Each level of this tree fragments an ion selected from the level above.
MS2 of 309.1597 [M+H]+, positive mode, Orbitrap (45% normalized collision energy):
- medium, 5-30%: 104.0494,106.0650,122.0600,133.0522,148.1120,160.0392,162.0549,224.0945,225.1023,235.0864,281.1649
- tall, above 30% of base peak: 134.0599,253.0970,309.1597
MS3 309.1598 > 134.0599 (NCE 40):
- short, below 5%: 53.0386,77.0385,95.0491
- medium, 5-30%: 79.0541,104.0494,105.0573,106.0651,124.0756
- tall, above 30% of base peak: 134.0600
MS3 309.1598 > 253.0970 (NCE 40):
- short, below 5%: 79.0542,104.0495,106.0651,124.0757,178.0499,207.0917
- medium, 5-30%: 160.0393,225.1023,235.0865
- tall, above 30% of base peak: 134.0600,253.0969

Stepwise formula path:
C19H21N2O2+ -(C11H13NO)-> C8H8NO+
C19H21N2O2+ -(C4H8)-> C15H13N2O2+
formula	C19H20N2O2
smiles	CCCCN(C(=O)c1cc2nc(C)ccc2o1)c1ccccc1
